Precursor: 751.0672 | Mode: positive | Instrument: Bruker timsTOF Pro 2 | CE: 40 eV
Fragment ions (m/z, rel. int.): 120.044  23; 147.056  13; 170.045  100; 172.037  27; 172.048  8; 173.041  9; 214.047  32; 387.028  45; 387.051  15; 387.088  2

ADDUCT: [2M+Na]+
FORMULA: C15H13ClN4O3S
GROUPS: sulfone; methoxy; benzene ring; aryl chloride
SMILES: COc1ccc(-n2nnnc2S(=O)(=O)Cc2cccc(Cl)c2)cc1
